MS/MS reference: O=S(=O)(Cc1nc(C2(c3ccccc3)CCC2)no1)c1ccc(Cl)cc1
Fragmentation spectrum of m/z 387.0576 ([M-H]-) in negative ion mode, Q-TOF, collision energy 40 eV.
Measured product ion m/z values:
peakList:
  - [174.962, 1000]
  - [111.000, 282]
  - [359.026, 113]
  - [214.958, 73]
  - [213.973, 33]
  - [126.996, 29]
CCS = 187.7
